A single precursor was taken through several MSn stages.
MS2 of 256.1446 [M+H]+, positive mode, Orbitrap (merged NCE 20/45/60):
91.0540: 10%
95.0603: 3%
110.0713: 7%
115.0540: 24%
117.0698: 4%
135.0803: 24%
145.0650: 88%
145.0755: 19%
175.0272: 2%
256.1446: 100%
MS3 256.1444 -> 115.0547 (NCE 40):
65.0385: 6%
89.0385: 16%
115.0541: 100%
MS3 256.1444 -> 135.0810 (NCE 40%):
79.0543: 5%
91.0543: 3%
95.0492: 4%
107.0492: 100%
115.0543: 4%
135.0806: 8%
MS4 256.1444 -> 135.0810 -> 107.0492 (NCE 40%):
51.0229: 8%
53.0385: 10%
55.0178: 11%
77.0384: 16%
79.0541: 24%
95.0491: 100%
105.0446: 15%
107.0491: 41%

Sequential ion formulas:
C15H18N3O+ -(C6H11N3O)-> C9H7+
So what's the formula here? C15H17N3O. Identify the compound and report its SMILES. O=C(Nc1c(C)n[nH]c1C)c1ccc2c(c1)CCC2.
